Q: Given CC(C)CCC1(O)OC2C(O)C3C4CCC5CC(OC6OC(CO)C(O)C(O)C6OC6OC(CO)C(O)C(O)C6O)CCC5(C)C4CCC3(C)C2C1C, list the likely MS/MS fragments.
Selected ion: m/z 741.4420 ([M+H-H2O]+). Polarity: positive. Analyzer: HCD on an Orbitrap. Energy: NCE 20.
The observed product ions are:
large (above 30% of base peak):
253.1960 271.2066 85.0283 145.0496
medium (5-30%):
127.0390 91.0390 381.3153 163.0607 97.0283
